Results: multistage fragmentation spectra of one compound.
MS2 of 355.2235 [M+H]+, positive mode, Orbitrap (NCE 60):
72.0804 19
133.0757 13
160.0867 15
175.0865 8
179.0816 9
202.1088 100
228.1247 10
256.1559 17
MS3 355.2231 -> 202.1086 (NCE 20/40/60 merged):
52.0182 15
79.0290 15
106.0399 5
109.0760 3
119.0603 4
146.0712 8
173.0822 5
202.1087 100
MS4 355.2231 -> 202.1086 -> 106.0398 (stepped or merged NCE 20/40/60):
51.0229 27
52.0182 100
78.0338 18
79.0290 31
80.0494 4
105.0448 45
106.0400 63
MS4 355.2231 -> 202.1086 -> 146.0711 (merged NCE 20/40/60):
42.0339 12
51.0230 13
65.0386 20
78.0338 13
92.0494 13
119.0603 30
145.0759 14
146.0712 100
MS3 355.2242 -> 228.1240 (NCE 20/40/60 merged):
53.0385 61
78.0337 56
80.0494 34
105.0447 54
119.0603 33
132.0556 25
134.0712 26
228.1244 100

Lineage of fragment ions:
C19H27N6O+ -(C9H15NO)-> C10H12N5+ -(C5H8N2)-> C5H4N3+
C19H27N6O+ -(C9H15NO)-> C10H12N5+ -(C2H4N2)-> C8H8N3+
C19H27N6O+ -(C7H13NO)-> C12H14N5+
Elemental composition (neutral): C19H26N6O
Structure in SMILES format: Cc1cc(C)n(-c2cncc(N3CCC(C(=O)N4CCCC4)CC3)n2)n1
